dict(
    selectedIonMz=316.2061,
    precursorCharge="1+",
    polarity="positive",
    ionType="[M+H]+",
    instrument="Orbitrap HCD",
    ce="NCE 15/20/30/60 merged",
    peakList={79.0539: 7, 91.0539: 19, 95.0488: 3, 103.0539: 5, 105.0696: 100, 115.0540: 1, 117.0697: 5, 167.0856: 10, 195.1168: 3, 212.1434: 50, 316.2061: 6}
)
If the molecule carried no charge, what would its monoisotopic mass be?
315.1987
What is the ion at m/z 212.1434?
C15H18N+
Are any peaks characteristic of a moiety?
91.0539 = benzyl/tropylium
What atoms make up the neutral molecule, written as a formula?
C23H25N
Substance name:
fendiline
What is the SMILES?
CC(NCCC(c1ccccc1)c1ccccc1)c1ccccc1
